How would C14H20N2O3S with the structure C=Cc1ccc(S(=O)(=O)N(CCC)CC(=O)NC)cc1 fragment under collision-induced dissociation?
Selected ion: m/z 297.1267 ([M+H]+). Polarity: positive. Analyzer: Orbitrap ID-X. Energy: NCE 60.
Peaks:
44.0493   15 C2H6N+
72.0804   94 C4H10N+
95.0488   32
103.0539   100 C8H7+
121.0645   25
131.0602   18
143.0364   30
176.0707   45
